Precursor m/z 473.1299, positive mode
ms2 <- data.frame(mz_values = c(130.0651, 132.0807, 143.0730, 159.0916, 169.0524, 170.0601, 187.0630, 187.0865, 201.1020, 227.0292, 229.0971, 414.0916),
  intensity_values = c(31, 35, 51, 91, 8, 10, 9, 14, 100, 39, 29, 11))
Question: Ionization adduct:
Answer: [M+H]+
Question: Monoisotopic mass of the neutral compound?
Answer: 472.1222
Question: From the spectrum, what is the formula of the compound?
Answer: C22H18F6N2O3
Question: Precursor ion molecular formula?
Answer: C22H19F6N2O3+
Question: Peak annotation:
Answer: 201.1020 C12H13N2O+, 159.0916 C10H11N2+, 143.0730 C10H9N+
Question: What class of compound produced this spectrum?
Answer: Organic acids and derivatives > Carboxylic acids and derivatives > Amino acids, peptides, and analogues
Question: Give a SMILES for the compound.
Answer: CC(=O)NC(Cc1c[nH]c2ccccc12)C(=O)OCc1cc(C(F)(F)F)cc(C(F)(F)F)c1
Question: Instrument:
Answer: Orbitrap ID-X
Question: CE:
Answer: NCE 20/30/60 merged
